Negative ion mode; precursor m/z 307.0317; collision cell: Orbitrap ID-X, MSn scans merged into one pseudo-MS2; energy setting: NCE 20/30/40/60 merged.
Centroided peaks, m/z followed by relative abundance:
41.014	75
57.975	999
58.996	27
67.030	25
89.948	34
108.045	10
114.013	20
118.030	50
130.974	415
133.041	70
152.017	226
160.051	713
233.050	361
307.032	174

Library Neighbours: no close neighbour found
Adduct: [M-H]-
Candidate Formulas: C14H13ClN2O2S (+1.1 ppm), C8H8F3N6O2P (-2.8 ppm), C11H17Cl2F3S (+3.1 ppm), C12H12N4O2S2 (-3.9 ppm), C13H18Cl2O2S (-4.8 ppm); 43 CHNOPSFCl formulas within 5 ppm
Formula: C12H12N4O2S2
Fragments: 152.017 C7H6NOS-, 130.974 C3H3N2S2-, 57.975 CNS-
Smiles: Cc1nnc(SCC(=O)Nc2oc(C)c(C)c2C#N)s1
